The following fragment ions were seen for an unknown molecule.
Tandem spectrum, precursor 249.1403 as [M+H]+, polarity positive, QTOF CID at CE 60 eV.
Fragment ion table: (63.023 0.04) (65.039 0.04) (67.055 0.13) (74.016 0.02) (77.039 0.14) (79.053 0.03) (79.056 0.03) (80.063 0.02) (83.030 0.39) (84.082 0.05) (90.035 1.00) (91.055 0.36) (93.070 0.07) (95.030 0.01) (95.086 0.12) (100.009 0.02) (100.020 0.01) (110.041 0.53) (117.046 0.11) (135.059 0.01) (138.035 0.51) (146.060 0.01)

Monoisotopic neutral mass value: 248.1325. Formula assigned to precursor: C14H18FN2O+. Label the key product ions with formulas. 110.041 C6H5FN+, 95.086 C7H11+, 93.070 C7H9+, 84.082 C5H10N+, 79.053 C6H7+, 67.055 C5H7+, 63.023 C5H3+. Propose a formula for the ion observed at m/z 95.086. C7H11+. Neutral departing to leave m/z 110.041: C8H13NO. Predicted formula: C14H17FN2O. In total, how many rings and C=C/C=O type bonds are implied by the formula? 7. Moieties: alcohol; aniline nitrogen; nitrile; benzene ring; aryl fluoride. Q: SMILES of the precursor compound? N#Cc1c(F)cccc1NC1(CCO)CCCC1.
